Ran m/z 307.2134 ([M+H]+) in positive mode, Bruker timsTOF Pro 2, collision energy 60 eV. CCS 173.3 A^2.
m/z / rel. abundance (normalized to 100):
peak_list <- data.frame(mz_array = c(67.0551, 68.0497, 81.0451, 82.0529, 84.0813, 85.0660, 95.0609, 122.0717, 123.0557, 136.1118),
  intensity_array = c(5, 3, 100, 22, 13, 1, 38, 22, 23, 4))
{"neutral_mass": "306.2056", "precursor_ion": "C16H27N4O2+", "formula": "C16H26N4O2", "rdbe": "6", "smiles": "COC1CCN(C2CCCC2NC(=O)CCc2c[nH]cn2)C1", "name": "3-(1H-imidazol-4-yl)-N-[(1R,2S)-2-(3-methoxypyrrolidin-1-yl)cyclopentyl]propanamide"}
